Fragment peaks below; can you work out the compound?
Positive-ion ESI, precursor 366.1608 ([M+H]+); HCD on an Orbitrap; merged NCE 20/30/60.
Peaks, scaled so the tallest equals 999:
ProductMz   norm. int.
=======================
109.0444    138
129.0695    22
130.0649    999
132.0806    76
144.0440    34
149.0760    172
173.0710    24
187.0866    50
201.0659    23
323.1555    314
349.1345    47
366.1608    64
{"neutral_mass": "365.1540", "precursor_ion": "C21H21FN3O2+", "fragments": "323.1555 C20H20FN2O+; 149.0760 C10H10F+; 130.0649 C9H8N+", "neutral_losses": "CHNO (isocyanic acid) to 323.1555", "diagnostic_ions": "130.0649 = indolylmethyl (quinolinium); 109.0444 = fluorobenzyl", "formula": "C21H20FN3O2", "rdbe": "13", "groups": "amide, benzene ring, indole, pyrrolidine, aryl fluoride", "name": "1-{2-[2-(4-fluorophenyl)pyrrolidin-1-yl]-2-oxoethyl}-1H-indole-3-carboxamide", "smiles": "NC(=O)c1cn(CC(=O)N2CCCC2c2ccc(F)cc2)c2ccccc12"}
